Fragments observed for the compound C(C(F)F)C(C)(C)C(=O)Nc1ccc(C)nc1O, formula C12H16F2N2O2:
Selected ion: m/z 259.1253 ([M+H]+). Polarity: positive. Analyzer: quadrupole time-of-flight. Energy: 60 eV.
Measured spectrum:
80.050 (77, C5H6N+), 90.034 (70), 92.037 (49, C5H4N2+), 105.045 (12, C6H5N2+), 107.061 (100, C6H7N2+), 117.045 (45, C7H5N2+), 125.071 (7, C6H9N2O+), 135.055 (12, C7H7N2O+)
CCS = 155.0
